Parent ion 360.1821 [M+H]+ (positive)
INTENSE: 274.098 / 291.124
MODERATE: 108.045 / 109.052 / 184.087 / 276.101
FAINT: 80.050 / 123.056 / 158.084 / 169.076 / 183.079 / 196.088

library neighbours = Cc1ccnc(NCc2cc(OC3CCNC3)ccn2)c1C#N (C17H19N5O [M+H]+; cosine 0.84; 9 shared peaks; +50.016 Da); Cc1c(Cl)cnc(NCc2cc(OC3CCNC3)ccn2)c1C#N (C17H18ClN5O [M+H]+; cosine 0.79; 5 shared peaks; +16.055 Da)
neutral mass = 359.1746
formula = C21H21N5O
precursor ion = C21H22N5O+
fragments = 291.124 C17H15N4O+, 276.101 C16H12N4O+, 274.098 C17H12N3O+, 184.087 C11H10N3+, 108.045 C6H6NO+
name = 4-methyl-2-({[4-(pyrrolidin-3-yloxy)pyridin-2-yl]methyl}amino)quinoline-3-carbonitrile
smiles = Cc1c(C#N)c(NCc2cc(OC3CCNC3)ccn2)nc2ccccc12
instrument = Bruker timsTOF Pro 2
collision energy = 40 eV
ccs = 194.1
